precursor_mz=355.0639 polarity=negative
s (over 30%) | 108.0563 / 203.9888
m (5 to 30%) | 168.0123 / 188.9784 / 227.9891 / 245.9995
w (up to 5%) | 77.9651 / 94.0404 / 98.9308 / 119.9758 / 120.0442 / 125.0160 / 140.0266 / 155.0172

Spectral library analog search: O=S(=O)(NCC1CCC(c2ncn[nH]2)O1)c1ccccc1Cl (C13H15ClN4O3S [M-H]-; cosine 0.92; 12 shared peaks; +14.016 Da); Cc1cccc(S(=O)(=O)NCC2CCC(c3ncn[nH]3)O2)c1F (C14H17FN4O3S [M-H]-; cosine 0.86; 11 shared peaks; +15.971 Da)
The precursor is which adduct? [M-H]-
Elemental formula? C14H17ClN4O3S
Best-matching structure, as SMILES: C1CC(CNS(=O)(=O)c2c(C)cccc2Cl)OC1c1ncn[nH]1
Which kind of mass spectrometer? Bruker timsTOF Pro 2
CE: 40 eV
Collision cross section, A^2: 173.7
